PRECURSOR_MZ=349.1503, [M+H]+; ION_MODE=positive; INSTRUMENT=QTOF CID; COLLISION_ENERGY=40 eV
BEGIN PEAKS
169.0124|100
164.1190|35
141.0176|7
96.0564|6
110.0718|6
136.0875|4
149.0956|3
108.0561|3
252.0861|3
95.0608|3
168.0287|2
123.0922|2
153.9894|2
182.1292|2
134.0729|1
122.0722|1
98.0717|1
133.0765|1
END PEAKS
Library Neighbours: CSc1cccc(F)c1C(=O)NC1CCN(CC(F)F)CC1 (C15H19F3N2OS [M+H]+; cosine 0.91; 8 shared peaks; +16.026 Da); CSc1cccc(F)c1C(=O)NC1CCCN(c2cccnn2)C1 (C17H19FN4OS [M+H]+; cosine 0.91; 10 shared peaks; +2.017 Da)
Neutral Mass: 348.1420
Candidate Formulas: C9H23ClF2N8S (+2.1 ppm), C16H26ClFN2OS (-2.3 ppm), C17H21FN4OS (+2.9 ppm); 67 CHNOPSFCl formulas within 10 ppm
Formula: C17H21FN4OS
Rdbe: 9
Smiles: CSc1cccc(F)c1C(=O)NC1CCCN(c2ccnn2C)C1
Name: 2-fluoro-N-[1-(1-methyl-1H-pyrazol-5-yl)piperidin-3-yl]-6-(methylsulfanyl)benzamide
